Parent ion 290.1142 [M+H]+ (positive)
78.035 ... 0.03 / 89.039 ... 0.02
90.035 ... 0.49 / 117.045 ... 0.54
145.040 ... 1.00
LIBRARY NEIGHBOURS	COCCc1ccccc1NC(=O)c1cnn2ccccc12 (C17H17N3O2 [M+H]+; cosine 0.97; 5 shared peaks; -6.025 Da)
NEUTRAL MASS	289.1063
CANDIDATE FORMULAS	C7H12F5N7 (-1.8 ppm), C14H15N3O4 (+2.3 ppm), C8H16N7O3P (+5.9 ppm), C14H16ClN5 (-8.6 ppm), C13H18F2NO2P (+9.0 ppm); 33 CHNOPSFCl formulas within 10 ppm
FORMULA	C14H15N3O4
PRECURSOR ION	C14H16N3O4+
FRAGMENTS	145.040 C8H5N2O+; 117.045 C7H5N2+
SMILES	O=C(O)CC1CN(C(=O)c2cnn3ccccc23)CCO1
INSTRUMENT	Bruker timsTOF Pro 2
COLLISION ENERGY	60 eV
CCS	161.8
